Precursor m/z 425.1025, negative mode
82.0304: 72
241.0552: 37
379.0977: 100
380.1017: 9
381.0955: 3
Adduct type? [M+HCOO]-
Neutral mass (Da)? 380.1051
Determine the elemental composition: C17H18ClFN4O3
Functional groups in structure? amide; urea; benzene ring; piperazine; aryl fluoride; aryl chloride
Output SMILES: C(=O)(c1ccc(F)cc1Cl)N1CCN(C(=O)NCc2cc(C)on2)CC1
Which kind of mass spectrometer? Bruker timsTOF Pro 2
Energy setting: 20 eV
CCS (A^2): 200.0
